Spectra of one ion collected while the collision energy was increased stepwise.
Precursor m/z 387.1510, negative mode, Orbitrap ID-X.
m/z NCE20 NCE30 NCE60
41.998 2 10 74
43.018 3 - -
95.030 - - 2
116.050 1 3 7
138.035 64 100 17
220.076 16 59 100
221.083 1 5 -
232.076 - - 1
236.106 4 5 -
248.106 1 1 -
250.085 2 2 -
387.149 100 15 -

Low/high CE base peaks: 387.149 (C24H20FN2O2-) / 220.076 (C15H10NO-).
Which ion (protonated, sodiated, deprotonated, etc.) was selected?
[M-H]-
Molecular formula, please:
C24H21FN2O2
Structure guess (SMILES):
COc1ccc(C(CNC(=O)c2ccc(F)cc2)c2c[nH]c3ccccc23)cc1
